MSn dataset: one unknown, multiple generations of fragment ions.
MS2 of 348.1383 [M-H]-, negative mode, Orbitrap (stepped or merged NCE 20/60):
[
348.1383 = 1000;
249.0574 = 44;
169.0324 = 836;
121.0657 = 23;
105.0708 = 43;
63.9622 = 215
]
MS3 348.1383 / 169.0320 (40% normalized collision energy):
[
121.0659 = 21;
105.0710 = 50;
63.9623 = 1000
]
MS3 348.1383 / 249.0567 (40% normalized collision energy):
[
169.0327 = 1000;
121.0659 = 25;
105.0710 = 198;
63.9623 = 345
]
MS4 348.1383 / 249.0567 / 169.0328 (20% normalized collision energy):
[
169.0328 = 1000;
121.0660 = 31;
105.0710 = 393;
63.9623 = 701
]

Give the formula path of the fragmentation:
C17H22N3O3S-, minus C9H13N3O gives C8H9O2S-
Chemical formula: C17H23N3O3S. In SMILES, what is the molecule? C(C1CCOCC1)n1cc(NS(=O)(=O)c2cc(C)ccc2C)cn1.
